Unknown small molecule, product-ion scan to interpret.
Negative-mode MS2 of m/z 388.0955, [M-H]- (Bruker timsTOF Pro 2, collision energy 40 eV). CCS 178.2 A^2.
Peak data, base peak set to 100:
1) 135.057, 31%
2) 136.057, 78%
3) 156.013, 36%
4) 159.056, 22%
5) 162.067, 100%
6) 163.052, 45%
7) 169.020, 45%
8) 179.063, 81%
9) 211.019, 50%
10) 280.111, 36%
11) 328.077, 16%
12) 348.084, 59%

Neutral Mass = 389.1021
Fragments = 348.084 C16H15FN3O3S-; 328.077 C16H14N3O3S-; 156.013 C6H6NO2S-; 136.057 C8H7FN-; 135.057 C7H7N2O-
Formula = C16H18F3N3O3S
Rdbe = 8
Groups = amide, sulfonamide, benzene ring, trifluoromethyl
Smiles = Cc1cc(C(=O)NCc2ccc(S(N)(=O)=O)cc2)c(C)n1CC(F)(F)F
